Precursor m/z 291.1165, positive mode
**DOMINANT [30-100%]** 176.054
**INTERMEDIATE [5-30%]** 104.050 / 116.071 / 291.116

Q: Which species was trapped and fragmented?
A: [M+H]+
Q: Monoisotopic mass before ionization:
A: 290.1089
Q: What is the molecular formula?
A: C15H18N2O2S
Q: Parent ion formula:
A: C15H19N2O2S+
Q: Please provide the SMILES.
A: c1(-c2ccccc2)nc(C)c(C(C)N(C)CC(=O)O)s1
Q: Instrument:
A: Bruker timsTOF Pro 2
Q: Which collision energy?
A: 20/40/60 eV combined
Q: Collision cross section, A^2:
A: 239.9
